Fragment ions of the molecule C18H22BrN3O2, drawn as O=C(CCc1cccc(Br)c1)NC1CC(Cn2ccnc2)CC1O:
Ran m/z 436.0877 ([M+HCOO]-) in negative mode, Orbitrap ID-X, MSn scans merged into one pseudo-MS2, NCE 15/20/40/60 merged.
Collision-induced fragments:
44.9978 ... 28
67.0300 ... 60
78.9188 ... 61
146.0611 ... 2
225.9872 ... 6
388.0666 ... 3
390.0823 ... 100
